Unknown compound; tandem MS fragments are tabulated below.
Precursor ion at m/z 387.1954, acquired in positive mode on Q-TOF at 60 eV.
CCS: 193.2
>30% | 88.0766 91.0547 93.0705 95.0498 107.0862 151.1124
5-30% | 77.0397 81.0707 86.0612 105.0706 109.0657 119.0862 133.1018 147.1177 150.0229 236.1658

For [M+H]+ the neutral molecule weighs 387.1954 - 1.0073 = 386.1881.
Accurate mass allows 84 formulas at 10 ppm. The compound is C18H30N2O5S (+1.5 ppm, 5 rings plus double bonds).
Assigned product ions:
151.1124 C10H15O+, loss of C8H16N2O4S
107.0862 C8H11+, loss of C10H20N2O5S
95.0498 C6H7O+, loss of C12H24N2O4S
93.0705 C7H9+, loss of C11H22N2O5S
88.0766 C4H10NO+, loss of C14H21NO4S
Give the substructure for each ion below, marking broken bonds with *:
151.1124 *C12CC3CC(C1)CC(O)(C3)C2
88.0766 *N1CCOCC1
This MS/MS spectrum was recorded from C1C2CC3(O)CC1CC(CC(=O)NCCS(=O)(=O)N1CCOCC1)(C2)C3, which has the formula C18H30N2O5S.
